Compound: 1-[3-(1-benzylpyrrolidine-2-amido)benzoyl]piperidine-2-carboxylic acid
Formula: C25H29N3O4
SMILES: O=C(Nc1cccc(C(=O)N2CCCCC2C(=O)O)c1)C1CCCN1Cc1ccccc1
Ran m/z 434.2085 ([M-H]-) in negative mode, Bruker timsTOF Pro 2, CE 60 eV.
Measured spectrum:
LARGE: 203.1192 [C12H15N2O-] 201.1032 [C12H13N2O-]
MEDIUM: 175.1237 [C11H15N2-] 92.0506 [C6H6N-] 199.0864 [C12H11N2O-]
SMALL: 159.0561 [C9H7N2O-] 187.0884 [C11H11N2O-]
Collision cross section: 207.5
